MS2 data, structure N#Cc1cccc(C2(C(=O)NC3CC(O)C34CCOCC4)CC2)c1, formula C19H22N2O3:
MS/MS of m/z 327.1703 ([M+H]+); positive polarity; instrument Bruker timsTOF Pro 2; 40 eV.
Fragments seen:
mz_values: [93.070, 105.070, 114.092, 115.055, 116.050, 140.050, 141.071, 142.066, 144.082, 171.081]
intensity_values: [3, 4, 5, 34, 8, 11, 25, 100, 5, 20]
label: ["C7H9+", "C8H9+", "C6H12NO+", "C9H7+", "C8H6N+", "C10H6N+", null, "C10H8N+", "C10H10N+", "C12H11O+"]
CCS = 180.5
